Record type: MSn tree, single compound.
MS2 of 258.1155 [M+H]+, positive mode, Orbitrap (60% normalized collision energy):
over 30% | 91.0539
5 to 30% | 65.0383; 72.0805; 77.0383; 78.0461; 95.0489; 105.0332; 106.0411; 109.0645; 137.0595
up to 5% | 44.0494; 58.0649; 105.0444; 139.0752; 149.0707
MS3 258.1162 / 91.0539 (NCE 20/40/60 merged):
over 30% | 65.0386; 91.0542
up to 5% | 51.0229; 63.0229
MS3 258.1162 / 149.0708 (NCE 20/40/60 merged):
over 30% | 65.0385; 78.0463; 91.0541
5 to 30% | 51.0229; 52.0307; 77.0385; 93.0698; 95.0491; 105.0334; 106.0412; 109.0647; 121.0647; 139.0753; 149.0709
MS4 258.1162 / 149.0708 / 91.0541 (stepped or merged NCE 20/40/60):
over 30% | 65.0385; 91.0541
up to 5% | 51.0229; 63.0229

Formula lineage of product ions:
C12H20NO3S+, minus C5H13NO3S gives C7H7+
Formula	C12H19NO3S
Smiles	CCN(CC)S(=O)(=O)c1ccc(OC)c(C)c1
